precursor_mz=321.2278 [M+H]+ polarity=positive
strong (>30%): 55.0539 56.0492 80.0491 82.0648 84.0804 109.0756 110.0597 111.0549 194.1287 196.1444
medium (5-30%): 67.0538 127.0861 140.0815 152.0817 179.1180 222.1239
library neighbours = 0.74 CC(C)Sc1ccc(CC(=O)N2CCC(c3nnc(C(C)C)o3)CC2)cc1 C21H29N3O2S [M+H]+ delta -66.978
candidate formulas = C17H36OS2 (-0.7 ppm), C16H32O6 (+2.0 ppm), C17H28N4O2 (-2.2 ppm), C10H25FN10O (+2.6 ppm), C10H28N10S (-4.3 ppm); 6 CHNOPSFCl formulas within 5 ppm
formula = C17H28N4O2
rdbe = 6
smiles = C(=O)(NC1CCCCC1)N1CCC(c2nnc(C(C)C)o2)CC1
instrument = Orbitrap ID-X
collision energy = 60% (normalized)
